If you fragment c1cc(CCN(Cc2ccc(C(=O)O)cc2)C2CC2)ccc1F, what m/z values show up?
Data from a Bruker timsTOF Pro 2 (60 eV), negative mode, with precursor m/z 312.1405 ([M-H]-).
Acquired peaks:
75.0241 5
77.0401 7
88.0327 7
89.0411 5
90.0473 100
101.0400 34
109.0516 4
116.0489 10
128.0496 42
142.0662 24
148.0553 11
206.0955 4
